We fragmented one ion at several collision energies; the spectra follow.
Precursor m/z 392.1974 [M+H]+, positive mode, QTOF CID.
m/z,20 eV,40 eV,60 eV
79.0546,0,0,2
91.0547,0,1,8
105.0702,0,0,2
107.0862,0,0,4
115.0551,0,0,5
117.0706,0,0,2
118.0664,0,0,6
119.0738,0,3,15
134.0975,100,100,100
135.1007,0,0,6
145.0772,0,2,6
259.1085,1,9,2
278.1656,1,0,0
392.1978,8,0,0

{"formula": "C23H25N3O3", "smiles": "c1c(C)c(CO)cc(NC(=O)C2CCOC2c2cnn(-c3ccccc3)c2)c1C"}
